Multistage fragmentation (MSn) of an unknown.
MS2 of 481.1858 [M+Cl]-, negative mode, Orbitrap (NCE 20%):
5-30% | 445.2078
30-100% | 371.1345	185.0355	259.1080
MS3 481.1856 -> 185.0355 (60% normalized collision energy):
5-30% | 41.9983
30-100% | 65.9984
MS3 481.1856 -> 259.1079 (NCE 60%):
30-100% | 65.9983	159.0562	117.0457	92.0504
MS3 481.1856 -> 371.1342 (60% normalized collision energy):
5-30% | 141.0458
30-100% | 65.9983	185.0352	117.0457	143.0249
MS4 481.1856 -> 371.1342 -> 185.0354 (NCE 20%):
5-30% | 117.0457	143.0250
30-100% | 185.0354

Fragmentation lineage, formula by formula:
C22H30ClN4O6- -(C12H25ClN2O4)-> C10H5N2O2-
C22H30ClN4O6- -(C8H15ClN2O3)-> C14H15N2O3-
C22H30ClN4O6- -(C4H11ClO)-> C18H19N4O5- -(C8H14N2O3)-> C10H5N2O2-
- What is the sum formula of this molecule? C22H30N4O6
- Chemical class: Benzenoids > Benzene and substituted derivatives > Phenylcarbamic acid esters
- Proposed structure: CC(C)(C)OC(=O)Nc1ccc(-c2cc(C(=O)NCCCCCCC(=O)NO)no2)cc1
